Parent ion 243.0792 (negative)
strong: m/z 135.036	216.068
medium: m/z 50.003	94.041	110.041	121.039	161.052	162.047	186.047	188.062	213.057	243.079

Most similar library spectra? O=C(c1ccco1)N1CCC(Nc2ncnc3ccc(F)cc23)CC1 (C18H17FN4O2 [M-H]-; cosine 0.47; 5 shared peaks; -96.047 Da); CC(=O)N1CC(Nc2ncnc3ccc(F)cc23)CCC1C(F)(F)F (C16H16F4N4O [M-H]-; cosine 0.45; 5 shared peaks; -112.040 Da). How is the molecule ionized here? [M-H]-. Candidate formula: C11H9FN6. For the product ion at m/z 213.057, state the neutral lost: H2N2. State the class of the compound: Pyrazolopyrimidines / Pyrazolo3,4-dpyrimidines. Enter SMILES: Nc1ncnc2n[nH]c(Nc3ccc(F)cc3)c12. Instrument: Orbitrap ID-X. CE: 45% (normalized).
